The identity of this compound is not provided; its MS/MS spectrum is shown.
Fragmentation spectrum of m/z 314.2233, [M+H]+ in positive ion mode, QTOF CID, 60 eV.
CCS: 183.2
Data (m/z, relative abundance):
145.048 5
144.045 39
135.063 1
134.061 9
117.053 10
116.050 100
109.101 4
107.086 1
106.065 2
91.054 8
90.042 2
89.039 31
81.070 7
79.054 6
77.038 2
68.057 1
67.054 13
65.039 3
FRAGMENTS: 144.045 C9H6NO+, 134.061 C8H8NO+, 116.050 C8H6N+, 91.054 C7H7+, 89.039 C7H5+, 81.070 C6H9+, 79.054 C6H7+, 67.054 C5H7+
FORMULA: C19H27N3O
SMILES: CN(C)C1(CNC(=O)c2cccc(CC#N)c2)CCCCCC1
